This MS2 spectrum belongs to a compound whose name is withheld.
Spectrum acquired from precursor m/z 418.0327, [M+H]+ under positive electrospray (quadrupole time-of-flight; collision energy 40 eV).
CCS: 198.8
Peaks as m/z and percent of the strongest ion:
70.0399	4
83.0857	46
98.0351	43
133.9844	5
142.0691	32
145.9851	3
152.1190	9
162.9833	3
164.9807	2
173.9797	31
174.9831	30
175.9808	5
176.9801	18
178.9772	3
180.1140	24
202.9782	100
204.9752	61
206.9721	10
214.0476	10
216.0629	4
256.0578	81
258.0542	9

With [M+H]+ as the ion type, we get M = 418.0327 - 1.0073 = 417.0254.
259 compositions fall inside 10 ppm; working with C15H17Cl2N5OS2 (+0.6 ppm; RDBE 9).
Going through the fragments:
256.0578 C10H14N3OS2+, loss of C5H4Cl2N2
214.0476 C8H12N3S2+, loss of C7H6Cl2N2O
174.9831 C6H5Cl2N2+, loss of C9H13N3OS2
173.9797 C4H4N3OS2+, loss of C11H14Cl2N2
83.0857 C6H11+, loss of C9H7Cl2N5OS2
Fragments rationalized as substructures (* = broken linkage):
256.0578 *C(=O)CSc1nnc(NC2CCCCC2)s1
214.0476 *Sc1nnc(NC2CCCCC2)s1
83.0857 *C1CCCCC1
These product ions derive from O=C(CSc1nnc(NC2CCCCC2)s1)Nc1ncc(Cl)cc1Cl, molecular formula C15H17Cl2N5OS2.
